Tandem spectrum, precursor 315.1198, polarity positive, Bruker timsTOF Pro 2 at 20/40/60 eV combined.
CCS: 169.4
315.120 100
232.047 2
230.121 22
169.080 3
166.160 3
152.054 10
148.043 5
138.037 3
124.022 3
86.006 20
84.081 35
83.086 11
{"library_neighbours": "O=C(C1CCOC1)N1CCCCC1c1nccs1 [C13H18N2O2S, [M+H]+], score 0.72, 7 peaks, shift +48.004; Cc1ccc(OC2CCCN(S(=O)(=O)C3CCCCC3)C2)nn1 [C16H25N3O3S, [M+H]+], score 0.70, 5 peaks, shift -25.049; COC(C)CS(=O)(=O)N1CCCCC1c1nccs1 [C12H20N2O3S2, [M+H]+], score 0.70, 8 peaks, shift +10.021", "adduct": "[M+H]+", "candidate_formulas": "C14H22N2O2S2 (+0.8 ppm), C13H24ClFO3S (+2.1 ppm), C13H27ClO2S2 (-5.0 ppm), C8H16F2N6O5 (-8.0 ppm); 53 CHNOPSFCl formulas within 10 ppm", "formula": "C14H22N2O2S2", "smiles": "O=S(=O)(CC1CCCC1)N1CCCCC1c1nccs1"}
